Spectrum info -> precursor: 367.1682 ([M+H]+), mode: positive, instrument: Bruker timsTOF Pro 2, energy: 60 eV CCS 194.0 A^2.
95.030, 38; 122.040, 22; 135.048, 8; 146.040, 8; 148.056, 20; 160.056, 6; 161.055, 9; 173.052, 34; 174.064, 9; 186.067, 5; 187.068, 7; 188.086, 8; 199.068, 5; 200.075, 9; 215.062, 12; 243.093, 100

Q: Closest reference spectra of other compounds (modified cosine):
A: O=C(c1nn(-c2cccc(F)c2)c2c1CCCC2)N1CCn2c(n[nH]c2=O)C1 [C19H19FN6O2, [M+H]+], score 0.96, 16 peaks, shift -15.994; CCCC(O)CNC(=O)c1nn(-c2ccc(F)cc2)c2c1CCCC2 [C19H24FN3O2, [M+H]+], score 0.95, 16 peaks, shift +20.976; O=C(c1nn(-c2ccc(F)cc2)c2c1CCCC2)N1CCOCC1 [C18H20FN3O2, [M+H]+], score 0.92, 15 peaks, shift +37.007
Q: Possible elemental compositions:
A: C11H21ClF2N10 (+0.5 ppm), C19H19FN6O (+1.3 ppm), C17H31ClO4S (-6.1 ppm); 79 CHNOPSFCl formulas within 10 ppm
Q: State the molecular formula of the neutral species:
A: C19H19FN6O
Q: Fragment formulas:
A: 243.093 C14H12FN2O+, 215.062 C12H8FN2O+, 200.075 C12H9FN2+, 173.052 C10H6FN2+, 95.030 C6H4F+
Q: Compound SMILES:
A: O=C(c1nn(-c2cccc(F)c2)c2c1CCCC2)N1CCn2ncnc2C1
